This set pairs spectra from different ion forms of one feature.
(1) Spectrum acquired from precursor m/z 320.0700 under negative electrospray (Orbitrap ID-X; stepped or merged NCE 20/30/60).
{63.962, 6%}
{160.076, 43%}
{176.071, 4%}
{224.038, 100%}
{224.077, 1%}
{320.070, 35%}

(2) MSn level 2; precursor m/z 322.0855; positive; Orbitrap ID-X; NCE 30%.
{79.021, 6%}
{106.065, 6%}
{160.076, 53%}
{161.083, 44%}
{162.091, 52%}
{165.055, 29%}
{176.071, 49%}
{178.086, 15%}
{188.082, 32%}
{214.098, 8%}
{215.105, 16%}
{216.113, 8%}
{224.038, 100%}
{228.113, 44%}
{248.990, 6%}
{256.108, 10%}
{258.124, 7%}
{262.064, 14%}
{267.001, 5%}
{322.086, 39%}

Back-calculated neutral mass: 321.0773 from 320.0700 as [M-H]-, 321.0782 from 322.0855 as [M+H]+.
formula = C14H15N3O4S
fragments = from the [M+H]+ precursor, 262.064 C12H12N3O2S+, 224.038 C10H10NO3S+, 162.091 C10H12NO+, 161.083 C10H11NO+, 160.076 C10H10NO+
smiles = c1cc(S(=O)(=O)Nc2cc(C)on2)ccc1N1CCCC1=O
